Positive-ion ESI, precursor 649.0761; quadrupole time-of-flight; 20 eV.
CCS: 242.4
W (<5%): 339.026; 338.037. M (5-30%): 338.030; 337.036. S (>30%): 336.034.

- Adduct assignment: [2M+Na]+
- Neutral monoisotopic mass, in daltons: 313.0442
- Formula: C13H15NO4S2
